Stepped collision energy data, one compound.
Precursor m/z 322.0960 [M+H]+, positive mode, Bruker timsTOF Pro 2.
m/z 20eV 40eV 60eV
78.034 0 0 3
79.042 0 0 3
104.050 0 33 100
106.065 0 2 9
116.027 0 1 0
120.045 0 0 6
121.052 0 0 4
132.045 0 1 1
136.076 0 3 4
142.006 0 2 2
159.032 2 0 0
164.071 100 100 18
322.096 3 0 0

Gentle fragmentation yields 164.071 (C9H10NO2+) as the main ion, while stronger fragmentation makes 104.050 (C7H6N+) the main ion.
1. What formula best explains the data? C15H16ClN3O3
2. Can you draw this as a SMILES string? COC(=O)C(Cc1ccncc1)NC(=O)c1cc(Cl)cn1C
